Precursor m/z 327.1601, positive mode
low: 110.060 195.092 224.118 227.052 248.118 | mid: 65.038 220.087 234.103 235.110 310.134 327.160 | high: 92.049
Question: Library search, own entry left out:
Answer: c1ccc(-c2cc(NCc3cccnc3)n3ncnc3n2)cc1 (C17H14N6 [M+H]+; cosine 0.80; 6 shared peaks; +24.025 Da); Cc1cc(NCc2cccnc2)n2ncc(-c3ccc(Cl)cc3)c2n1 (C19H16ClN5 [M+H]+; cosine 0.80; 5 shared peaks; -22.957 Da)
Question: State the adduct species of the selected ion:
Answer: [M+H]+
Question: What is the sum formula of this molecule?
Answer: C21H18N4
Question: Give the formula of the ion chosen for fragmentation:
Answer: C21H19N4+
Question: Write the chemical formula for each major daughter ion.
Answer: 310.134 C21H16N3+; 235.110 C15H13N3+; 234.103 C15H12N3+; 220.087 C14H10N3+; 92.049 C6H6N+
Question: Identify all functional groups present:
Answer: benzene ring, pyridine, pyrimidine
Question: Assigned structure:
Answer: Cc1ccc2nc(NCc3cccnc3)nc(-c3ccccc3)c2c1
Question: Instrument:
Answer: Orbitrap ID-X
Question: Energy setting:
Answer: NCE 45%
